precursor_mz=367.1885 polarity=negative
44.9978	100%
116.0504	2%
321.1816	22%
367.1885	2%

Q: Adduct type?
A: [M+HCOO]-
Q: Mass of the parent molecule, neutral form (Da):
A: 322.1893
Q: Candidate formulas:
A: C10H23F5N6 (-0.4 ppm), C17H26N2O4 (+3.2 ppm), C15H28F2N2OS (+3.9 ppm); 12 CHNOPSFCl formulas within 5 ppm
Q: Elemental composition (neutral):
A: C17H26N2O4
Q: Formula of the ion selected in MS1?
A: C18H27N2O6-
Q: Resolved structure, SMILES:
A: COCC(O)CN(CCO)CC(O)Cn1ccc2ccccc21
Q: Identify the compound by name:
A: 1-[(2-HYDROXY-3-METHOXYPROPYL)(2-HYDROXYETHYL)AMINO]-3-(1H-INDOL-1-YL)PROPAN-2-OL
Q: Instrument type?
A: Orbitrap ID-X
Q: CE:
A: NCE 15%
